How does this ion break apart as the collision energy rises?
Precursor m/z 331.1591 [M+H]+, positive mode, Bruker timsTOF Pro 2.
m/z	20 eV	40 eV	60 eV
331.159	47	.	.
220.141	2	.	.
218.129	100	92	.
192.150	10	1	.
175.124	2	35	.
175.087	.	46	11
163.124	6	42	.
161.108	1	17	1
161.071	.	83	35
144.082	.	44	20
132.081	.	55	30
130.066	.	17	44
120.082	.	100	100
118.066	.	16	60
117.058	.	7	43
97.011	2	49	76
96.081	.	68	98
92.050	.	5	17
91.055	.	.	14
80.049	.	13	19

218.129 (C12H16N3O+) dominates at low energy and 120.082 (C8H10N+) at high energy.
Fragmentation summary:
218.129 C12H16N3O+; 175.124 C11H15N2+; 175.087 C10H11N2O+; 163.124 C10H15N2+; 161.108 C10H13N2+; 161.071 C9H9N2O+; 144.082 C10H10N+; 132.081 C9H10N+
Formula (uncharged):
C17H22N4OS
SMILES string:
CN1CCC(CNC(=O)NCc2ccsc2)C1c1cccnc1
